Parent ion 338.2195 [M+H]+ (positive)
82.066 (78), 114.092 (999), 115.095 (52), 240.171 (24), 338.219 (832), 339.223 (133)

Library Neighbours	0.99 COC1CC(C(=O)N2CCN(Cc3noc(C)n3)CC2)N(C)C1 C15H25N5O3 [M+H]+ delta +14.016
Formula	C16H27N5O3
Precursor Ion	C16H28N5O3+
Fragments	114.092 C6H12NO+, 82.066 C5H8N+
Rdbe	6
Smiles	O=C(C1CC(OC)CN1C)N1CCN(Cc2noc(CC)n2)CC1
Instrument	Bruker timsTOF Pro 2
Collision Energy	20 eV
Ccs	184.4
